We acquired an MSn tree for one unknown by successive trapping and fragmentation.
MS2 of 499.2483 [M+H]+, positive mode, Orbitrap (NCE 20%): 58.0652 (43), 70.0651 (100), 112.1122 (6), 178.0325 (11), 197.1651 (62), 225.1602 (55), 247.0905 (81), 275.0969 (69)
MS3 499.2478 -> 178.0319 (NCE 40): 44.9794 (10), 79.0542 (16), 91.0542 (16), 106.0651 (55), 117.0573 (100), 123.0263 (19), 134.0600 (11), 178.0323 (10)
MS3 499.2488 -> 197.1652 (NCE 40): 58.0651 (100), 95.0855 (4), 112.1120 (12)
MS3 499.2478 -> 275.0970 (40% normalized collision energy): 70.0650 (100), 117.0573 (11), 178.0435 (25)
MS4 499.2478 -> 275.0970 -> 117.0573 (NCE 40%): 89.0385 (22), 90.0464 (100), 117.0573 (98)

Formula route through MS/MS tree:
C25H35N6O3S+ -(C14H14N4O2S)-> C11H21N2O+
C25H35N6O3S+ -(C12H20N2O2)-> C13H15N4OS+ -(C5H8N3OS)-> C8H7N+
formula	C25H34N6O3S
smiles	N(C)C(C)C(=O)NC(C(=O)N1CCCC1C(=O)Nc1snnc1-c1ccccc1)C1CCCCC1
